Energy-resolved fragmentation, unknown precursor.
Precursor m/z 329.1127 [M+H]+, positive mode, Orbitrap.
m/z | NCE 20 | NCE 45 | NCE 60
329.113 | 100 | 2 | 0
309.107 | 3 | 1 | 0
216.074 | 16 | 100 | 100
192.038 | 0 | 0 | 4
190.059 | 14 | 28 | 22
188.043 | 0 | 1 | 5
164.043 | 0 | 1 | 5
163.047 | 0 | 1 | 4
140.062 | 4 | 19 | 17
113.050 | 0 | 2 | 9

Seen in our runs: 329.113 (C13H13F4N6+) tops the low-energy scan, 216.074 (C9H9F3N3+) tops the high-energy scan.
Q: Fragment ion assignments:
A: 216.074 C9H9F3N3+, 190.059 C7H7F3N3+, 140.062 C6H7FN3+
Q: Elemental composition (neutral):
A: C13H12F4N6
Q: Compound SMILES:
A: Fc1cncnc1N1CCN(c2ccc(C(F)(F)F)nn2)CC1
